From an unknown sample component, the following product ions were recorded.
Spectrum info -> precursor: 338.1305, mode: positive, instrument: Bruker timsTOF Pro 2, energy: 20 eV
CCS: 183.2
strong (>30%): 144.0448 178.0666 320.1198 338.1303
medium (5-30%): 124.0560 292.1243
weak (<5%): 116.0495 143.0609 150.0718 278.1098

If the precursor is [M+H]+, then M = 338.1305 - 1.0073 = 337.1232 Da.
Formula: C19H16FN3O2, +1.7 ppm, RDBE 13 (one of 61 candidates at 10 ppm).
Identify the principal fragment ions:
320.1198 C19H15FN3O+, loss of water (H2O)
292.1243 C18H15FN3+, loss of CH2O2
178.0666 C10H9FNO+, loss of C9H8N2O
144.0448 C9H6NO+, loss of C10H11FN2O
124.0560 C7H7FN+, loss of C12H10N2O2
Give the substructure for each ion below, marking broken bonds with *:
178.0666 *C1CCN(c2ccccc2F)C1=O
144.0448 *C(=O)c1cccc(CC#N)c1
124.0560 *CN(*)c1ccccc1F
Annotated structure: 3-(cyanomethyl)-N-[1-(2-fluorophenyl)-2-oxopyrrolidin-3-yl]benzamide (C19H16FN3O2), N#CCc1cccc(C(=O)NC2CCN(c3ccccc3F)C2=O)c1
